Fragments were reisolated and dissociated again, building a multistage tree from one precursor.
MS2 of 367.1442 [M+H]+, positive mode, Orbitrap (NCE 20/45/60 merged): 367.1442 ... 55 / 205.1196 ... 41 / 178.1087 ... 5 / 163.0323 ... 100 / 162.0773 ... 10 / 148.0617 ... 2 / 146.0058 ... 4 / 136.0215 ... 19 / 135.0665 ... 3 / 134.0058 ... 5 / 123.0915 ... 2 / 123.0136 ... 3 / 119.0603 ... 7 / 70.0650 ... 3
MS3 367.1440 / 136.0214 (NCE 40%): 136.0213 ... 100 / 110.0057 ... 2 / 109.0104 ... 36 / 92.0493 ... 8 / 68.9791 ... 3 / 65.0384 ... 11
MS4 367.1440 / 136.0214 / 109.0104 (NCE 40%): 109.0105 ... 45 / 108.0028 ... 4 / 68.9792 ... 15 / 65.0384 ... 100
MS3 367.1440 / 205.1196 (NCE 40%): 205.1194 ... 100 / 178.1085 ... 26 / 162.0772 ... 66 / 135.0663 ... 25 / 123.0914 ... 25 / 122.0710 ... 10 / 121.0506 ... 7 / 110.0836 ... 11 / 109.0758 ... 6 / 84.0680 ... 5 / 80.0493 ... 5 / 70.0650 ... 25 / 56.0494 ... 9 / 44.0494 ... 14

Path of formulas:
C17H19N8S+, minus C8H6N2S gives C9H13N6+
FORMULA	C17H18N8S
SMILES	c1csc(-c2[nH]ncc2CN2CCN(c3cnn4cnnc4c3)CC2)c1
NAME	1-{[3-(THIOPHEN-2-YL)-1H-PYRAZOL-4-YL]METHYL}-4-{[1,2,4]TRIAZOLO[4,3-B]PYRIDAZIN-7-YL}PIPERAZINE
